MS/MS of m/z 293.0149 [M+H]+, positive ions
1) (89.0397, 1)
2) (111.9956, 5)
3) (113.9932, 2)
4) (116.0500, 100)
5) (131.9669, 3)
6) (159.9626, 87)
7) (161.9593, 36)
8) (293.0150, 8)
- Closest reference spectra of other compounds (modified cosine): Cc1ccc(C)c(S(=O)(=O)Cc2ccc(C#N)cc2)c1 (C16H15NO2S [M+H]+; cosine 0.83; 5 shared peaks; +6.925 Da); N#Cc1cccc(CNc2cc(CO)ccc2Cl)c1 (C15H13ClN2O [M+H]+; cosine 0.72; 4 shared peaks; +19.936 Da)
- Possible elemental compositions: C13H6ClF5 (-0.7 ppm), C13H9ClN2O2S (+1.0 ppm), C11H11ClFO4P (+3.0 ppm), C11H5FN4O3S (+3.4 ppm), C8H9FN4O3S2 (-8.2 ppm); 68 CHNOPSFCl formulas within 10 ppm
- MolecularFormula: C13H9ClN2O2S
- What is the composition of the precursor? C13H10ClN2O2S+
- Which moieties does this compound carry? sulfone; nitrile; benzene ring; pyridine; aryl chloride
- Molecular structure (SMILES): N#Cc1cccc(CS(=O)(=O)c2ncccc2Cl)c1
- Library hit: 3-{[(3-chloropyridin-2-yl)sulfonyl]methyl}benzonitrile
- Instrument: Bruker timsTOF Pro 2
- Energy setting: 20 eV
- Collision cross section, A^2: 157.8
